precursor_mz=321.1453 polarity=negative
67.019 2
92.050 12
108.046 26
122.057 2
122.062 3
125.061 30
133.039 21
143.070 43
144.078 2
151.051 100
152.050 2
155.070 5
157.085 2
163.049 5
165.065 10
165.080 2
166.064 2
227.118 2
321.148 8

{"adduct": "[M-H]-", "candidate_formulas": "C16H22N2O5 (-0.9 ppm), C9H19F5N6O (-4.6 ppm), C9H20ClFN10 (-6.0 ppm), C14H27O6P (-6.0 ppm), C10H20F2N8S (+8.1 ppm); 39 CHNOPSFCl formulas within 10 ppm", "formula": "C16H22N2O5", "smiles": "O=C(NCC(C(=O)O)C1CCOCC1)c1ncc(C)cc1OC", "instrument": "Bruker timsTOF Pro 2", "collision_energy": "40 eV", "ccs": "182.1"}
